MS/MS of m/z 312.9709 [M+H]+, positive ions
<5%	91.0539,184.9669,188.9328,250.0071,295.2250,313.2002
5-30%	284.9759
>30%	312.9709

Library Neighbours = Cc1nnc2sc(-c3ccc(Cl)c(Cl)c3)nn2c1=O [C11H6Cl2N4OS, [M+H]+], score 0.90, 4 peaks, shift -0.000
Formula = C11H6Cl2N4OS
Groups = benzene ring; aryl chloride
Smiles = Cc1nnc2sc(-c3ccc(Cl)cc3Cl)nn2c1=O
Instrument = Orbitrap ID-X
Collision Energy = 20% (normalized)
